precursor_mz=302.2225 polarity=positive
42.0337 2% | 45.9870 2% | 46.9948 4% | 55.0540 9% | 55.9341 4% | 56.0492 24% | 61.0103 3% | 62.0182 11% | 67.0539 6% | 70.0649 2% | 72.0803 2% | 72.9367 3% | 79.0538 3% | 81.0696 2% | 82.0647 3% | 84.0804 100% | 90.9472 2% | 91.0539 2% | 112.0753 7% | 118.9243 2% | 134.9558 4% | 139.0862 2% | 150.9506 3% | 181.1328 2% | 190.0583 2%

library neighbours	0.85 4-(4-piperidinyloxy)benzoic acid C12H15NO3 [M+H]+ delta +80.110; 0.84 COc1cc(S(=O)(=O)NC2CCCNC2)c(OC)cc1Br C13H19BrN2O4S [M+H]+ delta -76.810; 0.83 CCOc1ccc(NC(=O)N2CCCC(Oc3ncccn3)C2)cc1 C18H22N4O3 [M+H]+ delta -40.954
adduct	[M+H]+
formula	C18H27N3O
diagnostic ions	84.0804 = tetrahydropyridinium (piperidine type)
rdbe	7
groups	tertiary amine; urea; benzene ring; piperidine; pyrrolidine
smiles	c1(C)ccc(C)cc1NC(=O)N1CCCC(N2CCCC2)C1
instrument	Orbitrap ID-X
collision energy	60% (normalized)
